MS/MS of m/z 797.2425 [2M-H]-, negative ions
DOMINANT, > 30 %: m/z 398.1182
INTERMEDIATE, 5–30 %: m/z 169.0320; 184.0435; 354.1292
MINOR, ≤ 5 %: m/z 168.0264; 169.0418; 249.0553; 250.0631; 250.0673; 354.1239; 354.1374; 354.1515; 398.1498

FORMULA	C20H21N3O4S
FRAGMENTS	398.1182 C20H20N3O4S-; 184.0435 C8H10NO2S-
GROUPS	carboxylic acid, sulfonamide, benzene ring, pyrazole
SMILES	Cc1cc(S(=O)(=O)Nc2ccn(C(C)c3ccccc3)n2)cc(C(=O)O)c1C
INSTRUMENT	Bruker timsTOF Pro 2
COLLISION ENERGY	40 eV
CCS	262.7
